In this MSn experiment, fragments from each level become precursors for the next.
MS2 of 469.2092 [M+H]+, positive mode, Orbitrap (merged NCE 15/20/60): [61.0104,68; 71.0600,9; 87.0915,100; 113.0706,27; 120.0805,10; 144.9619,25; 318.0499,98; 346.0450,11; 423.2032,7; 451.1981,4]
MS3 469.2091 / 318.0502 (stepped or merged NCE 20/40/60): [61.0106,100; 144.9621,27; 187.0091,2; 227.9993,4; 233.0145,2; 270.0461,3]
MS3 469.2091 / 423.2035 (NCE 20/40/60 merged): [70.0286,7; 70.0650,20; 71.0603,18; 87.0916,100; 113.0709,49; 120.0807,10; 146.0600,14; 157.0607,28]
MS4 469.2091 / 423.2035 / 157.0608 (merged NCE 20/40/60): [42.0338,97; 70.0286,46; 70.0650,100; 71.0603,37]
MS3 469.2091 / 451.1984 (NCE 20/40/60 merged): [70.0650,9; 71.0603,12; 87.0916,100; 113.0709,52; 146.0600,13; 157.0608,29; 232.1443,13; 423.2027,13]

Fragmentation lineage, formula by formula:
C24H29N4O6+, minus CH2O2 gives C23H27N4O4+, minus C17H18N2O gives C6H9N2O3+
C24H29N4O6+, minus H2O gives C24H27N4O5+
Give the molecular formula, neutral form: C24H28N4O6. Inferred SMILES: O=C(O)C(Cc1ccccc1)NC(=O)N1CCN(C(=O)NC(Cc2ccccc2)C(=O)O)CC1.
